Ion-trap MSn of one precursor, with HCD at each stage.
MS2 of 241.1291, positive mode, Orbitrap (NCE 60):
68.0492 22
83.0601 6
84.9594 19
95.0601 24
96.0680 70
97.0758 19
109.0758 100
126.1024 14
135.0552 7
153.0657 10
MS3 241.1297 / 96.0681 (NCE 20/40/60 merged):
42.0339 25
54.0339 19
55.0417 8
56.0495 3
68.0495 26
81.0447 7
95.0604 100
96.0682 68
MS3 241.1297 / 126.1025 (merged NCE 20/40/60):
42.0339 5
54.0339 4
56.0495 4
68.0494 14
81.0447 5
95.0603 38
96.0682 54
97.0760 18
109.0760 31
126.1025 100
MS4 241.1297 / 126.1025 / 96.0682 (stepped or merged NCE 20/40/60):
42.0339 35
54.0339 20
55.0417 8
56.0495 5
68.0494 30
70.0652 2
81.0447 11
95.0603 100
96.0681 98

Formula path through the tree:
C10H17N4O3+, minus C5H9N2O3 gives C5H8N2+
C10H17N4O3+, minus C4H5NO3 gives C6H12N3+, minus CH4N gives C5H8N2+
ADDUCT: [M+H]+
FORMULA: C10H16N4O3
CLASS: Organic acids and derivatives > Peptidomimetics > Hybrid peptides
NP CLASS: Amino acids and Peptides; Small peptides
NAME: Anserine
SMILES: Cn1cncc1CC(NC(=O)CCN)C(=O)O
